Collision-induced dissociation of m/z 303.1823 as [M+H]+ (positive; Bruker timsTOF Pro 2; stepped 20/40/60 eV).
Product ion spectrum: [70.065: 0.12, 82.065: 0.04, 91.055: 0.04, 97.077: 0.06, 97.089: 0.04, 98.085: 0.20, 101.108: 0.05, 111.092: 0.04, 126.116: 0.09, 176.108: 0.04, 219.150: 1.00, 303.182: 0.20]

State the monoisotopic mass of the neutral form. 302.1743. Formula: C16H22N4O2. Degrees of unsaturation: 8. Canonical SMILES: c1ccccc1OCCN1CCN(Cc2nnc(C)o2)CC1.
